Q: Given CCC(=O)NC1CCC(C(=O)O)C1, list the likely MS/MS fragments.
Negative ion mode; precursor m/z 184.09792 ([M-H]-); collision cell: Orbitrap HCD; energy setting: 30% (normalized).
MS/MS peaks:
m/z 184.09746|52.5[C9H14NO3-] 140.10776|36.8[C8H14NO-] 128.07143|100.0[C6H10NO2-] 111.04491|4.5[C6H7O2-] 72.04517|41.0[C3H6NO-]
